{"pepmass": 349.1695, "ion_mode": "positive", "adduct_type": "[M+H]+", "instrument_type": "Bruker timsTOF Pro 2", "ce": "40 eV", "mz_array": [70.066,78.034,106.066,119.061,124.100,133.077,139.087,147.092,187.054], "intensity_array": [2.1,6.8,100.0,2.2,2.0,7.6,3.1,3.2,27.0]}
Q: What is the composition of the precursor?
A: C17H25N4O2S+
Q: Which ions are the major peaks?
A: 187.054 C7H11N2O2S+, 147.092 C9H11N2+, 133.077 C8H9N2+, 106.066 C7H8N+, 78.034 C5H4N+
Q: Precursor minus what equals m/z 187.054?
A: C10H14N2
Q: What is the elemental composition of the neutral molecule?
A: C17H24N4O2S
Q: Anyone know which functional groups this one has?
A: sulfonamide, pyridine, pyrazole
Q: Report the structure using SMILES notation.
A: CCn1nc(C)c(S(=O)(=O)N(C2CC2)C(C)c2ccccn2)c1C
